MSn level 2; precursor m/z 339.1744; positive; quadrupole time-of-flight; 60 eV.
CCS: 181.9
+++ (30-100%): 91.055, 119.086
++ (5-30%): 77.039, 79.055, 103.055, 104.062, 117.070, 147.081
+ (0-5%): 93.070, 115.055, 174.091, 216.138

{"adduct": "[M+H]+", "neutral_mass": "338.1664", "formula": "C17H26N2O3S", "name": "N-{[1-(2,4,6-trimethylbenzoyl)piperidin-4-yl]methyl}methanesulfonamide", "smiles": "c1(C)cc(C)cc(C)c1C(=O)N1CCC(CNS(C)(=O)=O)CC1"}
